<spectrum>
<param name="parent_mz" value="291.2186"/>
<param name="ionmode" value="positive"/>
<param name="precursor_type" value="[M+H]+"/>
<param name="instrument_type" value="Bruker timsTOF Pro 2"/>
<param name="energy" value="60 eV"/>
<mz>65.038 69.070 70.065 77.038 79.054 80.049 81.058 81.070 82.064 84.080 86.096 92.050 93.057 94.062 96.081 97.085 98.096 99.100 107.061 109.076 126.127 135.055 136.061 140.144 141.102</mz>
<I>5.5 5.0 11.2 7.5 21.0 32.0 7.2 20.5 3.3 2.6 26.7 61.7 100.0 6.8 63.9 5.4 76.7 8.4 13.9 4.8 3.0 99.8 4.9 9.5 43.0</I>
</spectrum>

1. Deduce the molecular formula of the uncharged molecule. C16H26N4O
2. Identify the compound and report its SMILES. CC(C)N1CCCC(CNC(=O)NCc2ccncc2)C1
